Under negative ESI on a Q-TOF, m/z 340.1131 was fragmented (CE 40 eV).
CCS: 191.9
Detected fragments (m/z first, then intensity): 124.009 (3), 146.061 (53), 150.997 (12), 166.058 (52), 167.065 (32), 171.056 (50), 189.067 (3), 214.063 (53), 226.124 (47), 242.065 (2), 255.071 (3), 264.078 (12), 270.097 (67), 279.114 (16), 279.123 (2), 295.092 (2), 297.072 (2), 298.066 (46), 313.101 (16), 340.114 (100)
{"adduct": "[M-H]-", "neutral_mass": "341.1198", "candidate_formulas": "C14H22ClF2NO4 (-0.5 ppm), C18H19N3O2S (+1.7 ppm), C10H15N9O5 (+2.2 ppm), C13H20ClN7S (+4.2 ppm); 63 CHNOPSFCl formulas within 10 ppm", "formula": "C18H19N3O2S", "smiles": "CC1CCc2nc(NC(=O)c3ccc4c(c3)CCC(=O)N4)sc2C1"}
